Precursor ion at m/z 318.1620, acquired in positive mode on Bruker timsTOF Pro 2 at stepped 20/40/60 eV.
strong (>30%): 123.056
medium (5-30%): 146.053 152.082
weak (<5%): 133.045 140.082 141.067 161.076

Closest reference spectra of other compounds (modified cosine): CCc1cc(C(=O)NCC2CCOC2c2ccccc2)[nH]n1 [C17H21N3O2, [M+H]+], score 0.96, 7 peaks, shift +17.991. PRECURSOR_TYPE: [M+H]+. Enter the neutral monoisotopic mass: 317.1540. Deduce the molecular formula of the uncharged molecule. C17H20FN3O2. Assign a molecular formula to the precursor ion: C17H21FN3O2+. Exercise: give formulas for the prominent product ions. 152.082 C7H10N3O+; 146.053 C10H7F+; 123.056 C6H7N2O+. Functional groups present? amide, benzene ring, pyrazole, aryl fluoride. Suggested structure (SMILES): CCc1cc(C(=O)NCC2CCOC2c2ccc(F)cc2)[nH]n1.
